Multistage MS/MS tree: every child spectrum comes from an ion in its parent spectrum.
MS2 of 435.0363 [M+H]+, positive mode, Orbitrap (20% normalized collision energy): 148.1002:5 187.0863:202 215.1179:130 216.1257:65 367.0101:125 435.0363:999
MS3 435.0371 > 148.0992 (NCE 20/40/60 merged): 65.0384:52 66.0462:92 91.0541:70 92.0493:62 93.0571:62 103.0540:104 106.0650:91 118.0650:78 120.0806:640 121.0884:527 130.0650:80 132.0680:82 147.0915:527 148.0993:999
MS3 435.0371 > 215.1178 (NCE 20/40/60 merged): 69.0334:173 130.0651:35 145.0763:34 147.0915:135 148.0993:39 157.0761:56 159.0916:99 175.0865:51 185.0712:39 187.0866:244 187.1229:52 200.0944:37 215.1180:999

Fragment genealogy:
C19H20BrN2O3S+ -(C10H8BrO3S)-> C9H12N2+
C19H20BrN2O3S+ -(C6H5BrO2S)-> C13H15N2O+
So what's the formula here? C19H19BrN2O3S. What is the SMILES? O=C(C1CC1)N1CCCc2ccc(NS(=O)(=O)c3ccc(Br)cc3)cc21.
